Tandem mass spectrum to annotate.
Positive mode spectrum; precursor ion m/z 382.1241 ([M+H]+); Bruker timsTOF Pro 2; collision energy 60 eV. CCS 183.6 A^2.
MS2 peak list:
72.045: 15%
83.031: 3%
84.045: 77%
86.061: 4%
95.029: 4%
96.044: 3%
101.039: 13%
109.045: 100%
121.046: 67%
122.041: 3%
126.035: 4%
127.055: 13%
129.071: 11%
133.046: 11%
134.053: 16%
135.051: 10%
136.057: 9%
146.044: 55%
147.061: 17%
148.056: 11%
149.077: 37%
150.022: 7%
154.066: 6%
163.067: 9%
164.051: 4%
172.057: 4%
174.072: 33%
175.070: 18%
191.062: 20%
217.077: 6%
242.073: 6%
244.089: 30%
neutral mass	381.1159
precursor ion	C17H21FN3O4S+
fragments	244.089 C13H11FN3O+; 191.062 C10H8FN2O+; 149.077 C10H10F+; 147.061 C10H8F+; 134.053 C9H7F+; 121.046 C8H6F+; 109.045 C7H6F+; 84.045 C4H6NO+
diagnostic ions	109.045 = fluorobenzyl
formula	C17H20FN3O4S
groups	sulfonamide; benzene ring; morpholine; aryl fluoride
smiles	CS(=O)(=O)N1CCOC(c2nnc(C3(c4cccc(F)c4)CCC3)o2)C1
